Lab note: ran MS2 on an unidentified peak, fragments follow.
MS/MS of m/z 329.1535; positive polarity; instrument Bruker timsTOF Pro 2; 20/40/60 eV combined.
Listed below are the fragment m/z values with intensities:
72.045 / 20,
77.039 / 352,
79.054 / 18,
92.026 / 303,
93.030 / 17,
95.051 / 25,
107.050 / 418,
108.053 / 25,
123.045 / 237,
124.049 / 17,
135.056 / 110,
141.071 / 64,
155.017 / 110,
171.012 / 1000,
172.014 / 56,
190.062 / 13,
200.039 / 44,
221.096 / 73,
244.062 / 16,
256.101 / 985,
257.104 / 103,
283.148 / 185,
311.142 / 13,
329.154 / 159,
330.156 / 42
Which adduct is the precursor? [M+H]+
Elemental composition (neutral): C15H24N2O4S
Suggested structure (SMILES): COc1ccc(S(=O)(=O)NC(CC(C)C)C(=O)N(C)C)cc1
